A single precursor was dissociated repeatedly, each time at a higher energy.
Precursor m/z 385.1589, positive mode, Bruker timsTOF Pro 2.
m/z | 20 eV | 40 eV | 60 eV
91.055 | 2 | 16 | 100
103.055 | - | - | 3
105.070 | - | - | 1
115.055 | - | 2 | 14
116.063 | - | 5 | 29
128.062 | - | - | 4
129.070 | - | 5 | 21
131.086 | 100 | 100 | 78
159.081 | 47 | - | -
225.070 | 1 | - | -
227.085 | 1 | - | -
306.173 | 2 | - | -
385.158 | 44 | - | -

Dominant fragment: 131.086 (C10H11+) at low energy, 91.055 (C7H7+) at high energy.
Q: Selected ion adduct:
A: [M+H]+
Q: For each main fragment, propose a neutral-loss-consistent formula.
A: 159.081 C11H11O+; 131.086 C10H11+; 129.070 C10H9+; 116.063 C9H8+; 115.055 C9H7+; 91.055 C7H7+
Q: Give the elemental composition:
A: C21H24N2O3S
Q: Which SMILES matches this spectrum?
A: Cc1ccccc1C1(C(=O)N2CCN(S(C)(=O)=O)c3ccccc3C2)CC1
